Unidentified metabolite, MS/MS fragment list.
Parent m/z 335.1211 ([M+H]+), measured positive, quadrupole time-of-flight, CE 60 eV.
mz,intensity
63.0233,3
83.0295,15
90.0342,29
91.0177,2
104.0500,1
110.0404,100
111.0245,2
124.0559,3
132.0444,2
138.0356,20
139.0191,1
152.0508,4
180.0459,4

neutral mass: 334.1129
precursor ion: C17H17F2N2O3+
fragments: 180.0459 C9H7FNO2+, 152.0508 C8H7FNO+, 124.0559 C7H7FN+, 110.0404 C6H5FN+, 90.0342 C6H4N+, 83.0295 C5H4F+
formula: C17H16F2N2O3
rdbe: 10
groups: amide; benzene ring; aryl fluoride
name: 3-acetamido-N-(2-ethoxy-5-fluorophenyl)-4-fluorobenzamide
smiles: CCOc1ccc(F)cc1NC(=O)c1ccc(F)c(NC(C)=O)c1
